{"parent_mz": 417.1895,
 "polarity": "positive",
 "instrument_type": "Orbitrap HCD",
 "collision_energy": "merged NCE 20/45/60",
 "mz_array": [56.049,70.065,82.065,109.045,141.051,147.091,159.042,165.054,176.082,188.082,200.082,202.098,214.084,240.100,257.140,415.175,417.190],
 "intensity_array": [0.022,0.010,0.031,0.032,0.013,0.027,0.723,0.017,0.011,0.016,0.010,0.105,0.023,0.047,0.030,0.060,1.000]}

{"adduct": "[M+H]+", "neutral_mass": "416.1824", "formula": "C22H23F3N4O", "groups": "tertiary amine, benzene ring, piperidine, trifluoromethyl", "smiles": "Cn1nc(C2CCN(Cc3cccc(C(F)(F)F)c3)CC2)n(-c2ccccc2)c1=O"}
